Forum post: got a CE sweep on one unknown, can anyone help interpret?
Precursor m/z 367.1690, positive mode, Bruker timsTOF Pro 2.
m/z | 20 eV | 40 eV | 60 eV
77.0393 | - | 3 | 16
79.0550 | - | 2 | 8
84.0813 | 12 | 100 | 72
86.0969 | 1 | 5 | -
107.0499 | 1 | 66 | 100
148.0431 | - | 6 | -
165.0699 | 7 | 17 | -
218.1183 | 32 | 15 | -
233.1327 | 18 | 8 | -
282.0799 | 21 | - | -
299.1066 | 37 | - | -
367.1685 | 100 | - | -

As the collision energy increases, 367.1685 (C18H27N2O4S+) gives way to 107.0499 (C7H7O+) as the dominant ion.
{"adduct": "[M+H]+", "fragments": "299.1066 C13H19N2O4S+; 282.0799 C13H16NO4S+; 218.1183 C13H16NO2+; 107.0499 C7H7O+; 84.0813 C5H10N+; 77.0393 C6H5+", "formula": "C18H26N2O4S", "smiles": "O=C(Cc1cccc(O)c1)N1CCCC(S(=O)(=O)NC2CCCC2)C1"}
